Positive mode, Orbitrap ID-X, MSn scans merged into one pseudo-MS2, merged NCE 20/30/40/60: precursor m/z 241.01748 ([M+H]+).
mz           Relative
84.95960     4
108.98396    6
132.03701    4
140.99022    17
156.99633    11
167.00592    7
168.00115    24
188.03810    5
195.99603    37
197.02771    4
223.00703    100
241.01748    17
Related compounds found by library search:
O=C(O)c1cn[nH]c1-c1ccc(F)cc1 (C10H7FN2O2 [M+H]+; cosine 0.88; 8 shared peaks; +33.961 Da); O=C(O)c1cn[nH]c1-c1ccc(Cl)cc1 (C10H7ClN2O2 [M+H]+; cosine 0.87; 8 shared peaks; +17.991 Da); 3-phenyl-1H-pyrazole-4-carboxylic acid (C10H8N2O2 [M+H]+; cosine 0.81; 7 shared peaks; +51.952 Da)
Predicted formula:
C10H6ClFN2O2
Which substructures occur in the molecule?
carboxylic acid, benzene ring, pyrazole, aryl fluoride, aryl chloride
Structure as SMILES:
O=C(O)c1cn[nH]c1-c1ccc(F)c(Cl)c1
Identity:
3-(3-chloro-4-fluorophenyl)-1H-pyrazole-4-carboxylic acid
